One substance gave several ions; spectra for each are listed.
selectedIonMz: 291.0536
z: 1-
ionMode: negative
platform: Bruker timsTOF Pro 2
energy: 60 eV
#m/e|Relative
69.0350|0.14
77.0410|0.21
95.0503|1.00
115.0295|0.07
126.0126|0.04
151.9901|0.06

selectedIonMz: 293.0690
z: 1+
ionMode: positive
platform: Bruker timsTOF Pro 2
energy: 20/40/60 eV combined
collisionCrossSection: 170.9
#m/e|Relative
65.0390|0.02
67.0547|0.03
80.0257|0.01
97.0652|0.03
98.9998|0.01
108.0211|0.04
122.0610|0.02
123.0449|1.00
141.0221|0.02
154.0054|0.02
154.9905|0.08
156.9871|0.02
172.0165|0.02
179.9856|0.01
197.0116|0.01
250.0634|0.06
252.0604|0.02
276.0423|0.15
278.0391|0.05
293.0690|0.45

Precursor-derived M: 292.0609 from 291.0536 as [M-H]-; 292.0617 from 293.0690 as [M+H]+.
{"formula": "C14H13ClN2O3", "fragments": "from the [M+H]+ precursor, 276.0423 C14H11ClNO3+; 250.0634 C13H13ClNO2+; 123.0449 C7H7O2+; 67.0547 C5H7+", "smiles": "c1(C(=O)Nc2ccc(C(N)=O)c(Cl)c2)ccc(CC)o1"}
